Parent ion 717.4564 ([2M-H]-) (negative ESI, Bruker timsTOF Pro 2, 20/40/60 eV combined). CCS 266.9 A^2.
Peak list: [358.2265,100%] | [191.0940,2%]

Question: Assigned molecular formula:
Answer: C19H29N5O2
Question: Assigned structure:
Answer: C1(C)(C)C(NC(=O)CC2(C)CC2)C2CCCN(C(=O)c3n[nH]nc3C)C21
